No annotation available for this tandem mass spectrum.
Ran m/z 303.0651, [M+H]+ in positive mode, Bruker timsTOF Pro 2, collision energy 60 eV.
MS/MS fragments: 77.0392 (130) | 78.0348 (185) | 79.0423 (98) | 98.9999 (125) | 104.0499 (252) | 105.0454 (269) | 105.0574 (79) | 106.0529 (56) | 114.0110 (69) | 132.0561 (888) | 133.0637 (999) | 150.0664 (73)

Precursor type [M+H]+; M(neutral) = 303.0651 - 1.0073 = 302.0578 Da.
Within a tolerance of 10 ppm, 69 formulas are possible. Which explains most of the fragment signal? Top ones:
C9H8F2N6O4 +1.0 ppm, 100%
C14H11ClN4O2 +2.6 ppm, 100%
C13H11N4O3P +3.1 ppm, 100%
C12H7FN6O3 +4.8 ppm, 100%
C9H12Cl2N8 +5.4 ppm, 100%
Peak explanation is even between C14H11ClN4O2 and C9H12Cl2N8. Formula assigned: C14H11ClN4O2 (+2.6 ppm, RDBE 11).
The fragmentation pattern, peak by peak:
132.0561 C7H6N3+, loss of C7H6ClNO2
98.9999 C5H4Cl+, loss of C9H8N4O2
79.0423 C5H5N+, loss of C9H7ClN3O2
78.0348 C5H4N+, loss of C9H8ClN3O2
77.0392 C6H5+, loss of C8H7ClN4O2; phenyl
Result: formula C14H11ClN4O2, SMILES Cc1[nH]nc2ncc(C(=O)Nc3cccc(Cl)c3O)cc12
